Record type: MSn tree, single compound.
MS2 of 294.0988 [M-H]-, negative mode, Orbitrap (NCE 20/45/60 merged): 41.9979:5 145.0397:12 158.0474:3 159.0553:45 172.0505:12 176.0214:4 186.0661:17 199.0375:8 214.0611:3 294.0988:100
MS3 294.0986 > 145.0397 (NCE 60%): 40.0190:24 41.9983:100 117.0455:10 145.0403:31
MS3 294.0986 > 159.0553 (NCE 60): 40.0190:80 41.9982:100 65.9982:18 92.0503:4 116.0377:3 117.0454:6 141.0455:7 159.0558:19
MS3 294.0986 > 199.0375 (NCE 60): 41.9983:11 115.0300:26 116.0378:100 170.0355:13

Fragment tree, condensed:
C15H12N5O2- -(C5H7N2)-> C10H5N3O2-
{"formula": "C15H13N5O2", "smiles": "CN(Cc1nc(=O)c2ccccc2[nH]1)C(=O)c1cnccn1"}
